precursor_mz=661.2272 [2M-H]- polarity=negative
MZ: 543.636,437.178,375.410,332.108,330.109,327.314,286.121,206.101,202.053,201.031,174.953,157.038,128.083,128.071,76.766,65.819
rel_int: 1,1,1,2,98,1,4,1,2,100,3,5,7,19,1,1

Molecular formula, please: C16H17N3O5. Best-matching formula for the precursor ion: C32H33N6O10-. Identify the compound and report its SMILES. CC1(C(=O)O)CCN(C(=O)Cn2c(=O)[nH]c3ccccc3c2=O)C1. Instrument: Bruker timsTOF Pro 2. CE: 40 eV. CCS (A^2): 285.8.
